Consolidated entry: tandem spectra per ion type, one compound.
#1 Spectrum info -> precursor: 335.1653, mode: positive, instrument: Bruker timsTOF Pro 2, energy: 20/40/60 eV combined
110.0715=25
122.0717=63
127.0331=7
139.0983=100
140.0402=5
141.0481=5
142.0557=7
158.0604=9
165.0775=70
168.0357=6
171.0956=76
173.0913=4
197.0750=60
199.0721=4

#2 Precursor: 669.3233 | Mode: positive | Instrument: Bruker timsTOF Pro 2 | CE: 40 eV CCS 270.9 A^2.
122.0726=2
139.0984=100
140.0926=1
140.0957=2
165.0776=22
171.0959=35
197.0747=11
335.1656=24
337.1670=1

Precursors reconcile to 334.1580 from 335.1653 as [M+H]+; 334.1580 from 669.3233 as [2M+H]+.
Write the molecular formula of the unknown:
C15H22N6OS
Give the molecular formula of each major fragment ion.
from the [M+H]+ precursor, 197.0750 C9H13N2OS+, 171.0956 C8H15N2S+, 165.0775 C7H9N4O+, 139.0983 C6H11N4+, 122.0717 C6H8N3+
SMILES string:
CCCc1nc(NC(=O)NCc2nnc3n2CCC3)sc1CC
